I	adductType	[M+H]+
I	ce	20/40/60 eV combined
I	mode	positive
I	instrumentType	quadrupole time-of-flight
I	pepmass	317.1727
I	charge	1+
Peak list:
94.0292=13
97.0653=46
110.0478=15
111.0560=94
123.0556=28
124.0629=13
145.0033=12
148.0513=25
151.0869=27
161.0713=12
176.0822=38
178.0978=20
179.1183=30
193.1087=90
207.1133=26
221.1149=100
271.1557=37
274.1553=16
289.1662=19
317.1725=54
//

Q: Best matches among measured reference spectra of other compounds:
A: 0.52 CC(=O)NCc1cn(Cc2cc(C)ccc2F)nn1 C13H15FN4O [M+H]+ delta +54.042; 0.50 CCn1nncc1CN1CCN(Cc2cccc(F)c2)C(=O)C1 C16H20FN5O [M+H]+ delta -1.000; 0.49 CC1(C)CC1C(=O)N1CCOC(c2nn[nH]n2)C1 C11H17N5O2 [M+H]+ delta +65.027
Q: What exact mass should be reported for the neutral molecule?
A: 316.1648
Q: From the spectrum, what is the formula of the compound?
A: C15H20N6O2
Q: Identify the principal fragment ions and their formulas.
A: 221.1149 C9H13N6O+; 207.1133 C11H15N2O2+; 179.1183 C10H15N2O+; 151.0869 C8H11N2O+; 123.0556 C6H7N2O+; 111.0560 C5H7N2O+; 97.0653 C6H9O+; 94.0292 C5H4NO+
Q: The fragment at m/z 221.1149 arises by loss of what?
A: C6H8O
Q: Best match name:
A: (1S)-2,2-dimethyl-N-{3-[3-(2H-1,2,3,4-tetrazol-5-yl)propoxy]pyridin-2-yl}cyclopropane-1-carboxamide
Q: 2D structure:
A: CC1(C)CC1C(=O)Nc1ncccc1OCCCc1nn[nH]n1
